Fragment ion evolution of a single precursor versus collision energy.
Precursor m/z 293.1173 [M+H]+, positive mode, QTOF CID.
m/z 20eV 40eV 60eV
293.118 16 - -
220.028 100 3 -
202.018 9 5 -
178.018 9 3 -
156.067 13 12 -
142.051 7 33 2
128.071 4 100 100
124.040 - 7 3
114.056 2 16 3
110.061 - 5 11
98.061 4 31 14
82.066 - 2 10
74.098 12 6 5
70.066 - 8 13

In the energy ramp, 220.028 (C7H10NO5S+) starts as the base peak and 128.071 (C6H10NO2+) ends as it.
Question: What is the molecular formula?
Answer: C11H20N2O5S
Question: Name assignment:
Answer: 1-[2-(diethylsulfamoyl)acetyl]pyrrolidine-3-carboxylic acid
Question: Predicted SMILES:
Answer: CCN(CC)S(=O)(=O)CC(=O)N1CCC(C(=O)O)C1
